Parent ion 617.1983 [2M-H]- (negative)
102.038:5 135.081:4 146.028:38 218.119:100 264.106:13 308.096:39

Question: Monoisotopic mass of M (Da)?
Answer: 309.1035
Question: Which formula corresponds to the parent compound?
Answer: C15H19NO4S
Question: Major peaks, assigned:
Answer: 308.096 C15H18NO4S-; 264.106 C14H18NO2S-; 218.119 C13H16NO2-; 146.028 C5H8NO2S-; 135.081 C9H11O-; 102.038 C4H8NS-
Question: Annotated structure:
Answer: COc1cc(CC(=O)NC2(C(=O)O)CCSC2)ccc1C
Question: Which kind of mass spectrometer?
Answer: Bruker timsTOF Pro 2
Question: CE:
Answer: 40 eV
Question: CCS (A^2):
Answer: 239.6
